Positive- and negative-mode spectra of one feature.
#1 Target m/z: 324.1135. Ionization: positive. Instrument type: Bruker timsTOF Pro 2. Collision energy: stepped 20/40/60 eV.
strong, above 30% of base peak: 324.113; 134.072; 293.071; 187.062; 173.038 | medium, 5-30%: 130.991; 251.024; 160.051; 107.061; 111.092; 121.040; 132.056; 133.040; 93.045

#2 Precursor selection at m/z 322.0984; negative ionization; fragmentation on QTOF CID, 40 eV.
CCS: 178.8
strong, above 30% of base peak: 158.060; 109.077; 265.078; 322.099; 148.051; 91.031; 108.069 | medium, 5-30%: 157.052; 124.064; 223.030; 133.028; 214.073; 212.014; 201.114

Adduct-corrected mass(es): 323.1062 from 324.1135 as [M+H]+, 323.1057 from 322.0984 as [M-H]-.
Formula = C13H17N5O3S
Fragments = from the [M+H]+ precursor, 293.071 C12H13N4O3S+, 251.024 C9H7N4O3S+, 173.038 C6H9N2O2S+, 134.072 C7H8N3+, 130.991 C3H3N2O2S+
Smiles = CNC(=O)c1cccnc1NS(=O)(=O)c1cn(C(C)C)cn1
